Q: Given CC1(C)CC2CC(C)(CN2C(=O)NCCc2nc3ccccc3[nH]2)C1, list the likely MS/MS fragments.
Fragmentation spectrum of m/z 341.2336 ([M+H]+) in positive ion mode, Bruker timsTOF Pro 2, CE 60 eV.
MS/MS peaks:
188.083 : 26%, 154.160 : 5%, 145.077 : 100%, 137.133 : 4%, 132.069 : 46%, 131.061 : 4%, 123.117 : 3%, 119.061 : 2%, 107.086 : 3%, 95.086 : 12%, 93.070 : 2%, 92.050 : 15%, 81.070 : 10%, 79.054 : 2%
CCS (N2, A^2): 186.2
